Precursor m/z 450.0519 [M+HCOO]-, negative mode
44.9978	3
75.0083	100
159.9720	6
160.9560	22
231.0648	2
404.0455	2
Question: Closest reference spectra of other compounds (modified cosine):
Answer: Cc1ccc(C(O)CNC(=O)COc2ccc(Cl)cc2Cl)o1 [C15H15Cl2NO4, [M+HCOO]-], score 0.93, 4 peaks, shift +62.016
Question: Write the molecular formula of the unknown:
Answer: C20H17Cl2NO4
Question: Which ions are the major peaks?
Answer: 160.9560 C6H3Cl2O-
Question: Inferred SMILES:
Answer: O=C(COc1ccc(Cl)cc1Cl)NCC(O)c1ccc(-c2ccco2)cc1
Question: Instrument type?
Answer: Orbitrap ID-X
Question: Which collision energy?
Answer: NCE 20%
